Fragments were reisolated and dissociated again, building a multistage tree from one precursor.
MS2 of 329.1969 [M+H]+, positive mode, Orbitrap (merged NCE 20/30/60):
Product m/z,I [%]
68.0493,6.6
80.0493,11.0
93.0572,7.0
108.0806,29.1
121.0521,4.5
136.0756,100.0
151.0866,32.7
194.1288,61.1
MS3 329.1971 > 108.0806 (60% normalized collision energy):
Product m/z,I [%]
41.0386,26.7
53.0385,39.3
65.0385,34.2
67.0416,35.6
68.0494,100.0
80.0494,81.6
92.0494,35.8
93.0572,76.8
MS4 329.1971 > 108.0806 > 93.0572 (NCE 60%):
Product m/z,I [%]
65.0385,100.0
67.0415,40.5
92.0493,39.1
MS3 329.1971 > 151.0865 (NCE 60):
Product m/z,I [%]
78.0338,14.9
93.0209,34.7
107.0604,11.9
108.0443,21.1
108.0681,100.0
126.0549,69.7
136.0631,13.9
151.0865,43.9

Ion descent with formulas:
C18H25N4O2+ -(C11H15N3O2)-> C7H10N+ -(CH3)-> C6H7N+
C18H25N4O2+ -(C10H14N2O)-> C8H11N2O+
- What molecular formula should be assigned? C18H24N4O2
- Assigned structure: O(C)c1ccnc(N2CCN(C(=O)c3cc[nH]c3C(C)C)CC2)c1
